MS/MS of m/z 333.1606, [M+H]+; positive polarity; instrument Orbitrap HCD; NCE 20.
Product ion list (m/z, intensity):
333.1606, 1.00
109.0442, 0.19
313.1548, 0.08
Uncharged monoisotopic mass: 332.1536. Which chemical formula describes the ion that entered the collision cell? C18H22FN2O3+. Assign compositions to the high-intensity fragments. 313.1548 C18H21N2O3+; 109.0442 C7H6F+. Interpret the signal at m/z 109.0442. C7H6F+. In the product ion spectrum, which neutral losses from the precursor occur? FH (hydrogen fluoride) to 313.1548. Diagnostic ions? 109.0442 = fluorobenzyl. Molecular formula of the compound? C18H21FN2O3. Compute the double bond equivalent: 9. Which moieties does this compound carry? amide, benzene ring, pyridine, aryl fluoride. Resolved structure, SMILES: Cc1cc(=O)c(OCc2ccccc2F)cn1CC(=O)NC(C)C.
